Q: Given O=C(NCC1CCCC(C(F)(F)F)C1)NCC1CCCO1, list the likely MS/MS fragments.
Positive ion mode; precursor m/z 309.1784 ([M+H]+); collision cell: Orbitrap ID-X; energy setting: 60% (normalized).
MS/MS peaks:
high: 85.0643 67.0538 57.0696 102.0908 43.0177 | mid: 56.0492 84.0803 125.0755 55.0539 | low: 57.0332 145.0817 42.0336 97.0443
